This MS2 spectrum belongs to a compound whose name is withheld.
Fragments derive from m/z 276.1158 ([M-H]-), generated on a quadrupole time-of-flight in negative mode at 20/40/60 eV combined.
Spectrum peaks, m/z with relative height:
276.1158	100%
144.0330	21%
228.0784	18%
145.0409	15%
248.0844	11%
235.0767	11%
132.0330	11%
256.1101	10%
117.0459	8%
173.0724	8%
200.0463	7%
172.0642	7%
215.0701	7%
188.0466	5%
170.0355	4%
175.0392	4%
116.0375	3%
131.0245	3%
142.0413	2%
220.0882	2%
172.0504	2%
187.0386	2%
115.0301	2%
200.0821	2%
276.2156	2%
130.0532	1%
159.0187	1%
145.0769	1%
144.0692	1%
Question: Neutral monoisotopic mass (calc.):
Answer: 277.1227
Question: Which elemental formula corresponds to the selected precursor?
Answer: C14H15FN3O2-
Question: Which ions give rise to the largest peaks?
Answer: 248.0844 C12H11FN3O2-; 235.0767 C11H10FN3O2-; 228.0784 C12H10N3O2-; 145.0409 C8H5N2O-; 144.0330 C8H4N2O-
Question: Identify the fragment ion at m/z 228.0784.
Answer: C12H10N3O2-
Question: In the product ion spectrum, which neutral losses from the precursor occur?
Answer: C2H4 (ethylene) to 248.0844
Question: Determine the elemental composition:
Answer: C14H16FN3O2
Question: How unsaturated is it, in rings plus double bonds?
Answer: 8
Question: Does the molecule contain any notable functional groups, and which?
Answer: amide; benzene ring; imidazole
Question: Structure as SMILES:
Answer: O=C(NCCCF)c1ccc2[nH]c(=O)n(C3CC3)c2c1
